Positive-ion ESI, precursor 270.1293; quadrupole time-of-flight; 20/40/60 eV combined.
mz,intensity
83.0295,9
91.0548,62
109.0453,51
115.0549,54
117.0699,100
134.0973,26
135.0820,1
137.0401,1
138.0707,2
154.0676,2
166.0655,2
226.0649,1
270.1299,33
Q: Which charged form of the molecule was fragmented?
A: [M+H-H2O]+
Q: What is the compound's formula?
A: C17H18FNO2
Q: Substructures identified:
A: amide, alcohol, benzene ring, aryl fluoride
Q: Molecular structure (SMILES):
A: O=C(Cc1ccc(F)cc1)NCC(O)Cc1ccccc1
Q: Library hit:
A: 2-(4-fluorophenyl)-N-(2-hydroxy-3-phenylpropyl)acetamide
